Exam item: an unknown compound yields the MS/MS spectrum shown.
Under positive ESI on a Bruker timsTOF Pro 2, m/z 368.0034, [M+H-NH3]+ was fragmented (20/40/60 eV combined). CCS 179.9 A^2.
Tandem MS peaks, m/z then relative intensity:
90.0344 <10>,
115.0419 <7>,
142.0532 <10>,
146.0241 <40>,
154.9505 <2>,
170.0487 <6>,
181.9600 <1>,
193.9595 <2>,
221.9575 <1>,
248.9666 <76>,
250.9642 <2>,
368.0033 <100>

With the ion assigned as [M+H-NH3]+, the free molecule has mass 368.0034 + 16.0193 = 384.0227.
Elemental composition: C17H13BrN4O2, +1.3 ppm, RDBE 13.
With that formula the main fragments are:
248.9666 C10H6BrN2O+, loss of C7H5NO
170.0487 C10H6N2O+, loss of C7H5BrNO
146.0241 C8H4NO2+, loss of C9H7BrN2
142.0532 C9H6N2+, loss of C8H5BrNO2
90.0344 C6H4N+, loss of C11H7BrN2O2
Putative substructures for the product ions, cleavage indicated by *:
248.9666 *C(=O)c1cnn(-c2cccc(Br)c2)c1
170.0487 *C(=O)c1cnn(-c2cccc(*)c2)c1
146.0241 *C(=O)Nc1ccccc1C(*)=O
142.0532 *c1cccc(-n2cc(*)cn2)c1
Assigned: 1-(3-bromophenyl)-N-(2-carbamoylphenyl)-1H-pyrazole-4-carboxamide / C17H13BrN4O2 / Brc1cccc(-n2cc(C(=O)Nc3ccccc3C(N)=O)cn2)c1
